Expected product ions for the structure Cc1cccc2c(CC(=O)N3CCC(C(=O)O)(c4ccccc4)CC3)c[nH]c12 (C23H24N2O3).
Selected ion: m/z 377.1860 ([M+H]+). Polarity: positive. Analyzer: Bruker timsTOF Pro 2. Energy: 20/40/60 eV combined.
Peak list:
91.054;0.03 C7H7+
115.055;0.03 C9H7+
128.063;0.02 C10H8+
142.066;0.03 C10H8N+
144.082;1.00 C10H10N+
160.113;0.17 C11H14N+
206.119;0.33 C12H16NO2+
331.181;0.04 C22H23N2O+
377.188;0.78 C23H25N2O3+
